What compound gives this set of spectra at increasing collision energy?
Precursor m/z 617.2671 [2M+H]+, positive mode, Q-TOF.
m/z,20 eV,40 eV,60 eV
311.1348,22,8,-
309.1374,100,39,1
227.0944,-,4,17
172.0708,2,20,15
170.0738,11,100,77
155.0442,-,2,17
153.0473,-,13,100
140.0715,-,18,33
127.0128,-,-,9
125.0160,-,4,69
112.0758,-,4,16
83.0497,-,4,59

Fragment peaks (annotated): 227.0944 C11H16ClN2O+, 170.0738 C9H13ClN+, 153.0473 C9H10Cl+, 140.0715 C7H10NO2+, 125.0160 C7H6Cl+, 112.0758 C6H10NO+, 83.0497 C5H7O+
Deduce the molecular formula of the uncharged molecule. C16H21ClN2O2
Resolved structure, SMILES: CC(Cc1ccccc1Cl)NC(=O)CNC(=O)C1CC1C
